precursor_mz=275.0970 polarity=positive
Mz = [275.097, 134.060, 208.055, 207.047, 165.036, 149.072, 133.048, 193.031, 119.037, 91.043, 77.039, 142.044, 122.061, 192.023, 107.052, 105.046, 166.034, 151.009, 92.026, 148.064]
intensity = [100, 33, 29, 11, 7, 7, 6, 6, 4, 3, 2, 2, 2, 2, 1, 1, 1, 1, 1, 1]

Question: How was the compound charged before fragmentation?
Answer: [M+H]+
Question: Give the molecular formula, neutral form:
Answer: C13H14N4OS
Question: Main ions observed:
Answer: 208.055 C9H10N3OS+, 207.047 C9H9N3OS+, 193.031 C8H7N3OS+
Question: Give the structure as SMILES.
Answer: COc1ccc(-c2nnc(SCCCC#N)[nH]2)cc1
Question: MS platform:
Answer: Bruker timsTOF Pro 2
Question: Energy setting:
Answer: stepped 20/40/60 eV
